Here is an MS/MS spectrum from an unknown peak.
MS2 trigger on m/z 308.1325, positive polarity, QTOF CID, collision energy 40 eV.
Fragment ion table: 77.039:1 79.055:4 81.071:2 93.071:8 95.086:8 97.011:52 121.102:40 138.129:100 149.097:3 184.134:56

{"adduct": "[M+H]+", "neutral_mass": "307.1242", "precursor_ion": "C16H22NO3S+", "formula": "C16H21NO3S", "rdbe": "7", "smiles": "C1CC(C(=O)O)N(C(=O)Cc2ccsc2)C2CCCCC12", "name": "1-[2-(thiophen-3-yl)acetyl]-decahydroquinoline-2-carboxylic acid"}
